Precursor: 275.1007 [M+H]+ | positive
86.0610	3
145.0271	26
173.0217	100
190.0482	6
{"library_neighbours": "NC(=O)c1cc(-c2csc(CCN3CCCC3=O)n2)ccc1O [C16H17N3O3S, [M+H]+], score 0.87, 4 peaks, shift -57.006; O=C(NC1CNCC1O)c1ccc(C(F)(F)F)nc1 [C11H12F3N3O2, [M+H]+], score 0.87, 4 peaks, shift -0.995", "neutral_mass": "274.0929", "formula": "C12H13F3N2O2", "fragments": "190.0482 C8H7F3NO+, 173.0217 C8H4F3O+, 145.0271 C7H4F3+", "smiles": "C(CNC(=O)c1ccc(C(F)(F)F)cc1)C(=O)NC", "instrument": "Bruker timsTOF Pro 2", "collision_energy": "40 eV", "ccs": "159.0"}
